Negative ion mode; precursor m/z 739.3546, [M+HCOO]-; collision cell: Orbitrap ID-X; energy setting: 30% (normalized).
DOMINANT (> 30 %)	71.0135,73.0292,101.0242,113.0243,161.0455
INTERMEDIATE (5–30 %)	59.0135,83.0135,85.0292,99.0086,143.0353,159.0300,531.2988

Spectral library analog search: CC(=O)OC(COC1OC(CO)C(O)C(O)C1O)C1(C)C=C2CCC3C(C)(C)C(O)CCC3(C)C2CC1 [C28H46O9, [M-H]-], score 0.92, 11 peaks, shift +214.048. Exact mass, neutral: 694.3564. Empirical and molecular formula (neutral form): C36H54O13. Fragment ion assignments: 161.0455 C6H9O5-; 113.0243 C5H5O3-; 101.0242 C4H5O3-; 73.0292 C3H5O2-; 71.0135 C3H3O2-. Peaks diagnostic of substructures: 113.0243 = hexuronic-acid or hexose ring fragment; 59.0135 = acetate or sugar cross-ring ion. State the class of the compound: Steroid lactones. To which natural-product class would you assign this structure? Terpenoids / Steroids / Cardenolides. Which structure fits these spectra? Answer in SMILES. C1(OC)CC(OC2CCC3(C=O)C(CCC4C3CCC3(C)C(C5=CC(=O)OC5)CCC43O)C2)OC(C)C1OC1OC(CO)C(O)C(O)C1O. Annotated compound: Boivinide c. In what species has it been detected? Strophanthus boivinii.
